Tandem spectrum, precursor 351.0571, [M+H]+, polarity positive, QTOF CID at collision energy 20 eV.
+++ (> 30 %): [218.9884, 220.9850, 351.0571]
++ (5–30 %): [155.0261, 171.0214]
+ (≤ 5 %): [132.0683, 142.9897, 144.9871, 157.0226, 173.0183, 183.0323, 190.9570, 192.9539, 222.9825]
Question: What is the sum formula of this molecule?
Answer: C16H15ClN2O3S
Question: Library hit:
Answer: 1-(4-chloro-3-ethoxybenzenesulfonyl)-2-methyl-1H-1,3-benzodiazole
Question: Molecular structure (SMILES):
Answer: CCOc1cc(S(=O)(=O)n2c(C)nc3ccccc32)ccc1Cl
